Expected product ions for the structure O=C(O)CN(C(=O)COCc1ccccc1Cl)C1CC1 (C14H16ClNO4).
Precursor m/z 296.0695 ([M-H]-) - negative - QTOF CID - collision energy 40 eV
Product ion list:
strong (>30%): 114.0554 [C5H8NO2-] 72.0444 [C3H6NO-] 125.0159 [C7H6Cl-]
medium (5-30%): 92.0496 [C6H6N-] 110.9997 [C6H4Cl-]
weak (<5%): 141.0105 [C7H6ClO-] 112.0419 96.0451 [C5H6NO-] 112.0760 [C6H10NO-]
Ion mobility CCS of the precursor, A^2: 169.2
